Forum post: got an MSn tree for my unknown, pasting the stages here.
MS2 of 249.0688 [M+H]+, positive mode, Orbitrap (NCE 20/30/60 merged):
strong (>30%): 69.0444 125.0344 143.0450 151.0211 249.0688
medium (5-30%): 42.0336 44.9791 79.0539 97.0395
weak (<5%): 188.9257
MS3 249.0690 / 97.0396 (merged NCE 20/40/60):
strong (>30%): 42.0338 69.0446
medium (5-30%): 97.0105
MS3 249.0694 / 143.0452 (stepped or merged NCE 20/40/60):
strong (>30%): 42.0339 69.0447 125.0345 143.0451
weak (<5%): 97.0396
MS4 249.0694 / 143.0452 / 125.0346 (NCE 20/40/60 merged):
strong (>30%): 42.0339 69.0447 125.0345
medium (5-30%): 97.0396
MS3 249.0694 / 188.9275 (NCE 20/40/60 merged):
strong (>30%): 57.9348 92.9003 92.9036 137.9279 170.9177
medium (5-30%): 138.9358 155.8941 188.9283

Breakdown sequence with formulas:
C12H13N2O2S+, minus C8H8OS gives C4H5N2O+
{"formula": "C12H12N2O2S", "smiles": "CSc1ccc(C(=O)c2[nH]c(=O)[nH]c2C)cc1", "name": "Enoximone"}
